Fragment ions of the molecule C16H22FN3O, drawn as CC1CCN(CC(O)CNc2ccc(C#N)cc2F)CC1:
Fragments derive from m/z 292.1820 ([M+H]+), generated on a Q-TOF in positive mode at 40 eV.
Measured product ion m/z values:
large, >30%	112.1126 [C7H14N+]	149.0515 [C8H6FN2+]	156.1389 [C9H18NO+]
medium, 5-30%	70.0654 [C4H8N+]	100.1124 [C6H14N+]	102.0340 [C7H4N+]	126.1284 [C8H16N+]
small, <5%	69.0702 [C5H9+]	84.0812 [C5H10N+]	147.0357 [C8H4FN2+]	175.0671 [C10H8FN2+]
